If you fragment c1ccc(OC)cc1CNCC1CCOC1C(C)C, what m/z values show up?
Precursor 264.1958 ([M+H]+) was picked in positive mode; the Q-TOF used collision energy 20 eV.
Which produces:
-----
91.0554 2 C7H7+
109.1020 9 C8H13+
121.0657 100 C8H9O+
127.1126 4 C8H15O+
150.0922 18 C9H12NO+
264.1961 68 C16H26NO2+
-----
Collision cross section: 164.4
